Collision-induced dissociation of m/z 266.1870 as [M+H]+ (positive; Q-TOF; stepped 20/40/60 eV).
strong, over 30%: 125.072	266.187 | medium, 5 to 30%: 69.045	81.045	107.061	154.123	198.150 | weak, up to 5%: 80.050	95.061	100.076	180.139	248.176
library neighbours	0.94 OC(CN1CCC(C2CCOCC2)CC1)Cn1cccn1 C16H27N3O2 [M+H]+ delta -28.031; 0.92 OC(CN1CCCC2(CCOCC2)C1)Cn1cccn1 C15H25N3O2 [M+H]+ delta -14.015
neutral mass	265.1790
formula	C14H23N3O2
fragments	198.150 C11H20NO2+, 125.072 C6H9N2O+, 107.061 C6H7N2+, 81.045 C4H5N2+, 69.045 C3H5N2+
groups	alcohol, tertiary amine, morpholine, pyrazole
smiles	OC(CN1CCOC2CCCCC21)Cn1cccn1
